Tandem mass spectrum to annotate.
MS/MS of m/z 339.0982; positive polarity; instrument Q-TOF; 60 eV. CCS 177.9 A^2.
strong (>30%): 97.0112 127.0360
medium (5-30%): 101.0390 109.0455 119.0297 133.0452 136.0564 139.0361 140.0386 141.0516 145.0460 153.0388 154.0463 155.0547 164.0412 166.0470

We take [M+H]+, so the intact neutral weighs 339.0982 - 1.0073 = 338.0909 Da.
How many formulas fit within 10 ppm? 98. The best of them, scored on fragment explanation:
C9H16F2N8S2 +0.5 ppm, 100%
C13H17F3N2O3S -0.8 ppm, 100%
C15H15FN2O6 -1.5 ppm, 100%
C16H16F2N2O2S +2.6 ppm, 100%
Fragment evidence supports C16H16F2N2O2S and C9H16F2N8S2 equally; accepted formula C16H16F2N2O2S at +2.6 ppm with RDBE 9.
Working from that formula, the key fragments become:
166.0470 C9H6F2N+, loss of C7H11NO2S
154.0463 C8H6F2N+, loss of C8H11NO2S
145.0460 C7H7F2O+, loss of C9H10N2OS
141.0516 C8H7F2+, loss of C8H10N2O2S
139.0361 C8H5F2+, loss of C8H12N2O2S
133.0452 C9H6F+, loss of C7H11FN2O2S
127.0360 C7H5F2+, loss of C9H12N2O2S
101.0390 C8H5+, loss of C8H12F2N2O2S
97.0112 C5H5S+, loss of C11H12F2N2O2
Product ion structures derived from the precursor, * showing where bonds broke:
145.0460 *OC(*)c1ccc(F)c(F)c1
141.0516 *CC(*)c1ccc(F)c(F)c1
139.0361 *CC(*)c1ccc(F)c(F)c1
127.0360 *C(*)c1ccc(F)c(F)c1
This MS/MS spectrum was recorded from O=C(NCc1ccsc1)N1CCOC(c2ccc(F)c(F)c2)C1, which has the formula C16H16F2N2O2S.
A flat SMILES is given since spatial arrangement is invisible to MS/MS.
